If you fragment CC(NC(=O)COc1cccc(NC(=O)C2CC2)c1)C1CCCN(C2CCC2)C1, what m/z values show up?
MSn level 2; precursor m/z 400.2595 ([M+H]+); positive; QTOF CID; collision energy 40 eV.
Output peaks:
400.2597 999 C23H34N3O3+
166.1599 345 C11H20N+
98.0970 288 C6H12N+
346.2135 206 C19H28N3O3+
202.0871 169 C12H12NO2+
112.1127 151 C7H14N+
110.0973 124 C7H12N+
278.1867 93 C15H24N3O2+
138.1285 90 C9H16N+
332.2336 67 C19H30N3O2+
124.1129 56 C8H14N+
134.0609 49 C8H8NO+
235.1083 45 C12H15N2O3+
329.1867 45 C19H25N2O3+
178.0869 45 C10H12NO2+
84.0813 38 C5H10N+
164.1443 36 C11H18N+
190.0870 29 C11H12NO2+
247.1448 28 C14H19N2O2+
260.1770 25 C15H22N3O+
